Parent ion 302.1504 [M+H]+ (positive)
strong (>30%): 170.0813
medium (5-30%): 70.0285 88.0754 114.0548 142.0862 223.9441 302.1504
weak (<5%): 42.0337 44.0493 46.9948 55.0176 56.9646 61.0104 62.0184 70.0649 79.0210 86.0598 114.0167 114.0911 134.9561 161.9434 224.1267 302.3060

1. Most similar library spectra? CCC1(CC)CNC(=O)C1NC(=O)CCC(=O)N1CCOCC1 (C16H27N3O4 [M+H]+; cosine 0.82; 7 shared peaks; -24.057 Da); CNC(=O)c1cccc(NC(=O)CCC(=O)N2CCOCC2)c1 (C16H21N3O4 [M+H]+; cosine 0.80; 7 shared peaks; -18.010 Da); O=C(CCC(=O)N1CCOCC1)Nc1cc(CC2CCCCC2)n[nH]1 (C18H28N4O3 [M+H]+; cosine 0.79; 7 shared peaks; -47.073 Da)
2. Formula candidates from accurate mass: C16H19N3O3 (+1.6 ppm), C8H23N5O5S (+3.8 ppm), C14H24NO4P (-3.9 ppm), C11H20ClN7O (+4.4 ppm); 15 CHNOPSFCl formulas within 5 ppm
3. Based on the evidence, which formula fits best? C16H19N3O3
4. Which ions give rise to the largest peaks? 142.0862 C7H12NO2+; 114.0548 C5H8NO2+; 70.0285 C3H4NO+
5. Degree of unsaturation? 9
6. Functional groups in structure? amide; benzene ring; morpholine
7. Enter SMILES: Cc1ccccc1-c1noc(CCC(=O)N2CCOCC2)n1
8. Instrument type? Orbitrap ID-X
9. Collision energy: NCE 15/20/60 merged
